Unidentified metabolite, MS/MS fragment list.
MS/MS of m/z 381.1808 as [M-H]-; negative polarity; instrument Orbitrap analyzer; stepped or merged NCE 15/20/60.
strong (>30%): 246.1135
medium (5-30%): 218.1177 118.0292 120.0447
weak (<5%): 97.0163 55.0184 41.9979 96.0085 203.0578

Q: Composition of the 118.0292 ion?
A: C7H4NO-
Q: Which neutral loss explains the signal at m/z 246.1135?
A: C8H9NO
Q: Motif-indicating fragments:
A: 41.9979 = cyanate
Q: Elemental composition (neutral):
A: C22H26N2O4
Q: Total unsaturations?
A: 11
Q: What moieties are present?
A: amide, lactam, methoxy, benzene ring
Q: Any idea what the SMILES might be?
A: CCCOc1ccc(CNC(=O)C2CC(=O)N(c3ccc(OC)cc3)C2)cc1
